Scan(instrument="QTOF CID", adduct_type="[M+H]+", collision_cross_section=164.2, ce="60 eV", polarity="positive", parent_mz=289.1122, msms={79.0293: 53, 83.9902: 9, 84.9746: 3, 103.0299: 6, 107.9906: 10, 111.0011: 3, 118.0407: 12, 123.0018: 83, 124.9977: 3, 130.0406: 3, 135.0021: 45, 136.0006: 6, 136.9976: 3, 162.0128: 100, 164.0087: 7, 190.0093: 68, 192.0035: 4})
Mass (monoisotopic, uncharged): 288.1045. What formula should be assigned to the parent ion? C14H17N4OS+. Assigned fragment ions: 190.0093 C8H4N3OS+, 162.0128 C7H4N3S+, 135.0021 C6H3N2S+, 123.0018 C5H3N2S+, 83.9902 C3H2NS+, 79.0293 C4H3N2+. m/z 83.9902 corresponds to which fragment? C3H2NS+. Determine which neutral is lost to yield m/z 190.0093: C6H13N. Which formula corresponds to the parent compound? C14H16N4OS. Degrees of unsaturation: 9. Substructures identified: amide, pyrrolidine, thiazole. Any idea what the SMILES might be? CC1CCC(C)N1C(=O)c1csc(-c2cnccn2)n1. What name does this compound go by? 2-[4-(2,5-dimethylpyrrolidine-1-carbonyl)-1,3-thiazol-2-yl]pyrazine.
